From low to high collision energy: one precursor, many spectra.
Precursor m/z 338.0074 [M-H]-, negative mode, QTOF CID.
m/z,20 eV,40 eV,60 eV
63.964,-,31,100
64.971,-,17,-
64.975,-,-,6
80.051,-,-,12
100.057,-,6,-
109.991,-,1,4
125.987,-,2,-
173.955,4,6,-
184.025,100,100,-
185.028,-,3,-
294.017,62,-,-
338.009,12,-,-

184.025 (C5H8F2NO2S-) is most intense at low collision energy but is overtaken by 63.964 (O2S-) at high collision energy.
FRAGMENTS	294.017 C11H11ClF2NO2S-, 184.025 C5H8F2NO2S-, 80.051 C5H6N-, 64.971 HO2S-, 63.964 O2S-
FORMULA	C12H12ClF2NO4S
SMILES	c1(S(=O)(=O)N(CC(F)F)C2CC2)cc(Cl)cc(C(=O)O)c1
NAME	3-chloro-5-[cyclopropyl(2,2-difluoroethyl)sulfamoyl]benzoic acid
